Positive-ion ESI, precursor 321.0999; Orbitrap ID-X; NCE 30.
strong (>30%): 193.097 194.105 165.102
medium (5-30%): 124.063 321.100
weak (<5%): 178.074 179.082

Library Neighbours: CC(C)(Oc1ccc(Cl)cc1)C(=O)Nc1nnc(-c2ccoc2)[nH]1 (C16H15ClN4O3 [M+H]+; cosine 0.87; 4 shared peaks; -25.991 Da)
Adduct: [M+H]+
Formula: C16H17ClN2O3
Precursor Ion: C16H18ClN2O3+
Fragments: 194.105 C10H14N2O2+; 193.097 C10H13N2O2+; 165.102 C9H13N2O+; 124.063 C6H8N2O+
Smiles: COc1ccc(NC(=O)C(C)(C)Oc2ccc(Cl)cc2)cn1
